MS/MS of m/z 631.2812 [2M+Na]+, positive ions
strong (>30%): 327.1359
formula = C13H24N2O4S
precursor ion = C26H48N4NaO8S2+
instrument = Bruker timsTOF Pro 2
collision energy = 40 eV
ccs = 238.5
